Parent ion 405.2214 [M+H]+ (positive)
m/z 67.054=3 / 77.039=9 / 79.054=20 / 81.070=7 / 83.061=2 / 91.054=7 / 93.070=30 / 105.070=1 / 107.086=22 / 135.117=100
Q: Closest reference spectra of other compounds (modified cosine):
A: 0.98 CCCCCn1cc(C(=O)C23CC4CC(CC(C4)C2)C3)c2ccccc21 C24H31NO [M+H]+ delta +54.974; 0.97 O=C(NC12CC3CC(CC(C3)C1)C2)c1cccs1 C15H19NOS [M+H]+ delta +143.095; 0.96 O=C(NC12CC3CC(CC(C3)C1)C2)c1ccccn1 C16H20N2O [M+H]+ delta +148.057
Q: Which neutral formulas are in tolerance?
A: C18H35ClF2O5 (0.0 ppm), C22H32N2O3S (+1.9 ppm), C19H36ClF3OS (+3.4 ppm), C17H32F4N2O2S (+5.1 ppm), C13H32N4O10 (+5.6 ppm); 84 CHNOPSFCl formulas within 10 ppm
Q: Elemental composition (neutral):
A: C22H32N2O3S
Q: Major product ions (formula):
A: 135.117 C10H15+, 107.086 C8H11+, 93.070 C7H9+, 91.054 C7H7+, 81.070 C6H9+, 79.054 C6H7+, 77.039 C6H5+
Q: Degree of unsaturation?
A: 8
Q: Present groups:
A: methoxy, tertiary amine, sulfonamide, benzene ring, piperazine
Q: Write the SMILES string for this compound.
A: COc1ccc(C)cc1S(=O)(=O)N1CCN(C23CC4CC(CC(C4)C2)C3)CC1
Q: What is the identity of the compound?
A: 1-(adamantan-1-yl)-4-(2-methoxy-5-methylbenzenesulfonyl)piperazine
Q: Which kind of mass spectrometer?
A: Bruker timsTOF Pro 2
Q: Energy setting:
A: 60 eV
Q: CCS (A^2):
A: 197.9
